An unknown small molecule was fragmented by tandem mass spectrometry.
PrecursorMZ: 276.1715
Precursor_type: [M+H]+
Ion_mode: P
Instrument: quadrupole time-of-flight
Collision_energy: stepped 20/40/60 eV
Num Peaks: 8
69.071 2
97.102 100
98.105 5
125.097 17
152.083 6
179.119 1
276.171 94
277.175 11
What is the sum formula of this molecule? C15H21N3O2
SMILES: CCCc1nc(-c2noc(C3CCCC3(C)C)n2)co1
Record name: 5-(2,2-dimethylcyclopentyl)-3-(2-propyl-1,3-oxazol-4-yl)-1,2,4-oxadiazole
